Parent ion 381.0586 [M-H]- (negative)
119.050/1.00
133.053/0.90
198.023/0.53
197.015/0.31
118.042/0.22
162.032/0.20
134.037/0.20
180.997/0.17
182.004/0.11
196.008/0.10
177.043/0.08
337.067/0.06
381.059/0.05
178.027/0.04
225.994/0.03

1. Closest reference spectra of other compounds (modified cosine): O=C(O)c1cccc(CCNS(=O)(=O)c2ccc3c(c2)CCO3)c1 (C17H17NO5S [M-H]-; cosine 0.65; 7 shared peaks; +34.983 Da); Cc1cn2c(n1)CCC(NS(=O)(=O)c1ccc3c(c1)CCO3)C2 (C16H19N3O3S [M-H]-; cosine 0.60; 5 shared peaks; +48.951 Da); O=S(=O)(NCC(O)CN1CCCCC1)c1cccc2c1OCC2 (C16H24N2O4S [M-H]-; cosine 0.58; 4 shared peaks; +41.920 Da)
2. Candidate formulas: C16H18N2O5S2 (+0.4 ppm), C13H14ClF3N4O4 (+0.8 ppm), C11H20ClFO11 (-5.1 ppm); 196 CHNOPSFCl formulas within 10 ppm
3. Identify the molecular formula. C16H18N2O5S2
4. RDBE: 9
5. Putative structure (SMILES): CCC(C)(NS(=O)(=O)c1ccc2c(c1)CC(C(=O)O)O2)c1nccs1
6. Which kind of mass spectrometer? Bruker timsTOF Pro 2
7. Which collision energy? 40 eV
8. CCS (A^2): 178.1
